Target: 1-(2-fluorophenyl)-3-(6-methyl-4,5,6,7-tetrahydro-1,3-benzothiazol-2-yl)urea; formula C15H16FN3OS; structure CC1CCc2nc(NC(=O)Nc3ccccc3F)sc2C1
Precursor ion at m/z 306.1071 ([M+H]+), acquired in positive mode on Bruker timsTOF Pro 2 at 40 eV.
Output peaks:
big peaks [> 30 %]: 169.0799
mid-size peaks [5–30 %]: 93.0702; 127.0328; 171.0764; 195.0591
small peaks [≤ 5 %]: 113.0173; 153.0121
CCS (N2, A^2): 171.3
